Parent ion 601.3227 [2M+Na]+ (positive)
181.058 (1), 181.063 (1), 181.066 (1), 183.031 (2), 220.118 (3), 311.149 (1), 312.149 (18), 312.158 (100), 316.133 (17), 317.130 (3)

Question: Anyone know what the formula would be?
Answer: C17H23NO3
Question: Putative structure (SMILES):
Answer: CC(NC(=O)COc1ccccc1O)C1CC2CCC1C2
Question: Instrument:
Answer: Bruker timsTOF Pro 2
Question: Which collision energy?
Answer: 20/40/60 eV combined
